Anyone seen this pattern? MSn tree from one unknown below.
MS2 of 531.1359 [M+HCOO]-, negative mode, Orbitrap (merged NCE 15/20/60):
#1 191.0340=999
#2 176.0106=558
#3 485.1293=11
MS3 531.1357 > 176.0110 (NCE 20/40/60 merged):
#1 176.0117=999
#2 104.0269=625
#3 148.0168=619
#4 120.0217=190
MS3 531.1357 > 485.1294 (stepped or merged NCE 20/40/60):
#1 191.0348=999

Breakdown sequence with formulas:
C22H27O15- -(C13H23O11)-> C9H4O4-
C22H27O15- -(CH2O2)-> C21H25O13-
Q: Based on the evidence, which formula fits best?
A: C21H26O13
Q: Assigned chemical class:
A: Coumarins and derivatives
Q: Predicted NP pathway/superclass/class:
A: Shikimates and Phenylpropanoids; Coumarins
Q: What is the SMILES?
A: COc1cc2ccc(=O)oc2cc1OC1OC(COC2OCC(O)C(O)C2O)C(O)C(O)C1O
Q: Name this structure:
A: Fabiatrin
